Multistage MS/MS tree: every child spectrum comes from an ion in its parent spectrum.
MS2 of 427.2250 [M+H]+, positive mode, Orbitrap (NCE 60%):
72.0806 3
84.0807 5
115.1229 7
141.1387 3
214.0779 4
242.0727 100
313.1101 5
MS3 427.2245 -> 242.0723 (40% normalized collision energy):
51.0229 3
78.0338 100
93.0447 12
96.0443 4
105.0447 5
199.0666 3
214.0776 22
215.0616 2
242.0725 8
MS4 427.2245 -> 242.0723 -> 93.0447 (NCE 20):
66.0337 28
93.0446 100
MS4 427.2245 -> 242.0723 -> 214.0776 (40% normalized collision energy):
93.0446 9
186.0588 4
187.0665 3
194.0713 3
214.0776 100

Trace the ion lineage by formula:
C22H28FN6O2+ -(C9H19N3O)-> C13H9FN3O+ -(C8H4FNO)-> C5H5N2+
C22H28FN6O2+ -(C9H19N3O)-> C13H9FN3O+ -(CO)-> C12H9FN3+
What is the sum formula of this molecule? C22H27FN6O2. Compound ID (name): N-[2-(4-ETHYLPIPERAZIN-1-YL)ETHYL]-2-[3-(4-FLUOROPHENYL)-2-OXO-1H,2H,3H-IMIDAZO[4,5-B]PYRIDIN-1-YL]ACETAMIDE. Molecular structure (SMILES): c1cc(-n2c(=O)n(CC(=O)NCCN3CCN(CC)CC3)c3cccnc32)ccc1F.
